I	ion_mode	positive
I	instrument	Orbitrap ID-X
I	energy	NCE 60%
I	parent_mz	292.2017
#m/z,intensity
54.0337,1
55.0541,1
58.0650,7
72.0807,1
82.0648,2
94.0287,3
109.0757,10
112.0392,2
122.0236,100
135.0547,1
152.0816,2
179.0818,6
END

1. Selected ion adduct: [M+H]+
2. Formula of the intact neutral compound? C16H25N3O2
3. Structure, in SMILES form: CC(C)Oc1ccc(C(=O)NCC(C)N(C)C2CC2)cn1
